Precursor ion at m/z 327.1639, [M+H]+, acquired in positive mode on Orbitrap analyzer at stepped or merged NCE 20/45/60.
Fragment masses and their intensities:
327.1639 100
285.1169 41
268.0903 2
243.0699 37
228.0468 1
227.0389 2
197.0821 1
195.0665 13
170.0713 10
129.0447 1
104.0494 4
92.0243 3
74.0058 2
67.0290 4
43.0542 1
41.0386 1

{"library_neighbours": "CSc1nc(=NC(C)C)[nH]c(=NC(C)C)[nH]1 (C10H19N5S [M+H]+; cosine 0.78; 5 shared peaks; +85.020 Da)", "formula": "C18H22N4S", "neutral_losses": "C3H6 (propene) to 285.1169", "smiles": "CCCN(CCC)c1nc(SC)nc(-c2ccccc2)c1C#N"}
